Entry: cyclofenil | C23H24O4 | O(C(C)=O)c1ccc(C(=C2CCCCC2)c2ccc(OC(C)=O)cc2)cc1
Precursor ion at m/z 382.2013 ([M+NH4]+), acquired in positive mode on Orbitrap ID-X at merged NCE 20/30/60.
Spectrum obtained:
Mz=107.0489 I=18, Mz=133.0646 I=9, Mz=145.0646 I=47, Mz=159.0802 I=7, Mz=187.1115 I=100, Mz=199.0751 I=6, Mz=229.1220 I=53, Mz=382.2008 I=4
